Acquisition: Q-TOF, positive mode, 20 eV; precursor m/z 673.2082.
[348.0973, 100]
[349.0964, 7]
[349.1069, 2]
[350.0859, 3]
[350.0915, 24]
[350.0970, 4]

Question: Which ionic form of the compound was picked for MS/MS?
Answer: [2M+Na]+
Question: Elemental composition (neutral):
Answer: C16H20ClNO4
